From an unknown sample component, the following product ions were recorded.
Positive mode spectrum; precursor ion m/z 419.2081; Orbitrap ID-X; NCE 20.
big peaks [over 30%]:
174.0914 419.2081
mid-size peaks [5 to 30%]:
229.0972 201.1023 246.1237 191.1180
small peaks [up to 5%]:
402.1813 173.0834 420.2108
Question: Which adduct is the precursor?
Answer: [M+H]+
Question: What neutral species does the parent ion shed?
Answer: H3N (ammonia) to 402.1813
Question: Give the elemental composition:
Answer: C24H26N4O3
Question: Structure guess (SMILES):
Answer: COc1ccc(-c2n[nH]c(C)c2CC(=O)NCCc2c[nH]c3ccc(OC)cc23)cc1
